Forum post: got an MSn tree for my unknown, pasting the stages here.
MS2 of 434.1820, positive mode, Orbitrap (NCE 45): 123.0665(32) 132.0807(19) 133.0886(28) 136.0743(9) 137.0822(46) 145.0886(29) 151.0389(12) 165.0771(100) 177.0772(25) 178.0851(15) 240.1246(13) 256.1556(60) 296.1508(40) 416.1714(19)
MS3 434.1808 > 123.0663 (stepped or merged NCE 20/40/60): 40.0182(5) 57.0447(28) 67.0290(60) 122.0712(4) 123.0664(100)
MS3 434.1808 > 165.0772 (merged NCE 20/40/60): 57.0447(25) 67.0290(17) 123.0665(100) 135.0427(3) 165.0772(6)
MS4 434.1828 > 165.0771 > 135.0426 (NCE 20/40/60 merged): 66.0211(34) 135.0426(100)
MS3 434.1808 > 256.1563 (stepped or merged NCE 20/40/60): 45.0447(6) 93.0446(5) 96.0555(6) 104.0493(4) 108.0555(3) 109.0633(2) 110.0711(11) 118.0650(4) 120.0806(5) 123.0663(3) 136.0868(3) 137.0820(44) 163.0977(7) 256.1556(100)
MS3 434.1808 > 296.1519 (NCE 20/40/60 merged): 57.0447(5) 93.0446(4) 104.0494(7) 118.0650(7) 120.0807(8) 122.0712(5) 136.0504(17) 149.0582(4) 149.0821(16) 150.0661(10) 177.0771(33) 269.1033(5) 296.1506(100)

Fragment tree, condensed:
C23H24N5O4+ -(C18H17NO4)-> C5H7N4+
C23H24N5O4+ -(C16H15NO3)-> C7H9N4O+ -(CH4N)-> C6H5N3O+
C23H24N5O4+ -(C9H6O4)-> C14H18N5+
C23H24N5O4+ -(C7H6O3)-> C16H18N5O+
{"adduct": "[M+H]+", "formula": "C23H23N5O4", "smiles": "O=C(COc1ccc2c(c1)OCO2)Nc1cc(N2CCN(c3ccccc3)CC2)ncn1"}
